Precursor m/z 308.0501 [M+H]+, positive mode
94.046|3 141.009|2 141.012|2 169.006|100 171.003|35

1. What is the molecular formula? C12H12ClF2NO4
2. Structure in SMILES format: COc1cc(C(=O)NC(CC(F)F)C(=O)O)ccc1Cl
3. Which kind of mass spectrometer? Bruker timsTOF Pro 2
4. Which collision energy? 20 eV
5. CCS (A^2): 164.0
